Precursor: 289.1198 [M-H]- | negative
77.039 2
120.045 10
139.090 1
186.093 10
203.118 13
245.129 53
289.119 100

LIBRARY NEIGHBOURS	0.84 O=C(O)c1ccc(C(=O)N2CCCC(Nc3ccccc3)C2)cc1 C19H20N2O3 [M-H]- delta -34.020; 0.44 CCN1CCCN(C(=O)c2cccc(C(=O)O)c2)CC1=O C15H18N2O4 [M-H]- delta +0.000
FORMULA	C15H18N2O4
FRAGMENTS	245.129 C14H17N2O2-, 203.118 C12H15N2O-, 186.093 C12H12NO-, 120.045 C7H6NO-
GROUPS	carboxylic acid, amide, benzene ring, piperidine
SMILES	CC(=O)NC1CCCN(C(=O)c2ccc(C(=O)O)cc2)C1
INSTRUMENT	Bruker timsTOF Pro 2
COLLISION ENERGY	20/40/60 eV combined
CCS	176.4
